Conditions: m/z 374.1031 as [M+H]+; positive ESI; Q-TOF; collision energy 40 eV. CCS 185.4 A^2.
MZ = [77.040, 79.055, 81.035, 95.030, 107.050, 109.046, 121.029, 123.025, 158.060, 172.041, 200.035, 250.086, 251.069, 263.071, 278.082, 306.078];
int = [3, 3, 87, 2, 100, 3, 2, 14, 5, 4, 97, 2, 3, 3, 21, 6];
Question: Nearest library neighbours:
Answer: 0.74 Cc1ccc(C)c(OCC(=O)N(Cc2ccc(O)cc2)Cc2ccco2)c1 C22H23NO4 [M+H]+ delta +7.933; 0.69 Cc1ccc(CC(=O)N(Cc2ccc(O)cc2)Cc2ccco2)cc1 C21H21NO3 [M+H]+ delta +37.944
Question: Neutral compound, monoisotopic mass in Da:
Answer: 373.0950
Question: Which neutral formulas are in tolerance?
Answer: C19H16FNO6 (-0.9 ppm), C22H15NO5 (+2.1 ppm), C13H14F3N7OS (+6.9 ppm), C10H18F6N3O3P (-8.5 ppm); 121 CHNOPSFCl formulas within 10 ppm
Question: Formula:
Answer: C22H15NO5
Question: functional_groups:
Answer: lactam; phenol; benzene ring; furan
Question: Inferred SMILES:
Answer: O=C1c2oc3ccccc3c(=O)c2C(c2cccc(O)c2)N1Cc1ccco1
